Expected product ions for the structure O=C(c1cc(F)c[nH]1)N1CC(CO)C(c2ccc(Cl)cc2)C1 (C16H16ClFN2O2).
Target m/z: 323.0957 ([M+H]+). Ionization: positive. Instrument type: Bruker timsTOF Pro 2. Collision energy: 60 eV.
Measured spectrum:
125.0162;1.00
112.0202;0.63
115.0549;0.58
141.0706;0.42
84.0252;0.41
116.0622;0.40
142.0777;0.33
129.0705;0.33
130.0783;0.32
151.0313;0.13
128.0633;0.11
149.0160;0.10
